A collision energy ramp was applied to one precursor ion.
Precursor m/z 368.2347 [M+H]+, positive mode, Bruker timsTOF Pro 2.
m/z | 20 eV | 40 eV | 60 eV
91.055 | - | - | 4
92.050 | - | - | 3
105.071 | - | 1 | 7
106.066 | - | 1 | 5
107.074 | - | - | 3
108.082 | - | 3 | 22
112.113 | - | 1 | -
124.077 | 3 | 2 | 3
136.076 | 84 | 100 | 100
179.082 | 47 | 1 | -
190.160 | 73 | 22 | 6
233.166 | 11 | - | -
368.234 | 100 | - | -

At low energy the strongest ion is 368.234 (C22H30N3O2+), but at high energy 136.076 (C8H10NO+) outgrows it.
Question: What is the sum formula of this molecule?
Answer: C22H29N3O2
Question: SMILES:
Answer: Cc1ccc(CNC(=O)N2CCCC(C)(c3ccccc3)CC2)c(=O)n1C
